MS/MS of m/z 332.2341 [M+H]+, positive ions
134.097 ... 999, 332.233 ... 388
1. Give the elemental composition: C19H29N3O2
2. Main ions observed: 134.097 C9H12N+
3. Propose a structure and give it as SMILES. COC1CC(C(=O)N2CCCC2)N(Cc2ccccc2N(C)C)C1
4. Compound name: 2-{[(2S,4S)-4-methoxy-2-(pyrrolidine-1-carbonyl)pyrrolidin-1-yl]methyl}-N,N-dimethylaniline
5. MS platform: Bruker timsTOF Pro 2
6. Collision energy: 20 eV
7. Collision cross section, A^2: 176.9
